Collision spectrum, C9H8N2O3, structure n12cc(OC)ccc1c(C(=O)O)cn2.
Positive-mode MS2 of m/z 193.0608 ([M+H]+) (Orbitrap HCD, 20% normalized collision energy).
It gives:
122.060 | 56
137.071 | 2
149.071 | 35 <C8H9N2O+>
165.066 | 4 <C8H9N2O2+>
166.050 | 6
175.050 | 10 <C9H7N2O2+>
193.061 | 100 <C9H9N2O3+>
